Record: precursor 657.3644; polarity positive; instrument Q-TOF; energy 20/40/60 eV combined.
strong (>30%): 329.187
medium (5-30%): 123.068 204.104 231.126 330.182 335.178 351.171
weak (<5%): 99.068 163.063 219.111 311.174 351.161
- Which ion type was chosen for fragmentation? [2M+H]+
- Molecular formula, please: C19H24N2O3
- For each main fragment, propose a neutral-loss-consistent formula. 329.187 C19H25N2O3+; 219.111 C12H15N2O2+
- Can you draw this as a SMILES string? C1(Oc2ccc(NC(=O)C3CC3C3CC3)c(C)c2)CCN(C)C1=O
